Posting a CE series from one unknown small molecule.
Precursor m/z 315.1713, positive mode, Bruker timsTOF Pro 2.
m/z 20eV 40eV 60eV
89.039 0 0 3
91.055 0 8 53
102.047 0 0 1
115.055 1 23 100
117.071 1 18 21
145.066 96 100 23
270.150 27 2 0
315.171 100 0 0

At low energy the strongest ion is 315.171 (C18H23N2O3+), but at high energy 115.055 (C9H7+) outgrows it.
- Which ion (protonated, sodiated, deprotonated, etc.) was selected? [M+H]+
- For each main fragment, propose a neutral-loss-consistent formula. 270.150 C17H20NO2+; 145.066 C10H9O+; 117.071 C9H9+; 115.055 C9H7+; 91.055 C7H7+
- Proposed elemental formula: C18H22N2O3
- Deduced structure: C1CC1c1cccc(C(=O)N2CC3COCCC3(C(N)=O)C2)c1
